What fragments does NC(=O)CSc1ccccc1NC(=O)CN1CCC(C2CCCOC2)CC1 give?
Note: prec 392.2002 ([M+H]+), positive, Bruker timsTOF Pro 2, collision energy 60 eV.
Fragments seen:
MAJOR: [96.082 182.155]
MODERATE: [70.067 79.056 93.071 94.066 98.097 123.105 154.123]
MINOR: [77.040 81.071 82.066 84.082 91.055 95.087 108.081 110.097 122.097 136.023 138.129]
